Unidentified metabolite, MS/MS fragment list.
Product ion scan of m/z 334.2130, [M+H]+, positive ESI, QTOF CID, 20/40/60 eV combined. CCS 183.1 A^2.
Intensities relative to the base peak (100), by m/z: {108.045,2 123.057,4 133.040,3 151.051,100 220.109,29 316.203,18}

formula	C18H27N3O3
smiles	Cn1cc(C(N)=O)cc1C(=O)N1CCCC1C1CCCCC1(C)O
name	5-[2-(2-hydroxy-2-methylcyclohexyl)pyrrolidine-1-carbonyl]-1-methyl-1H-pyrrole-3-carboxamide
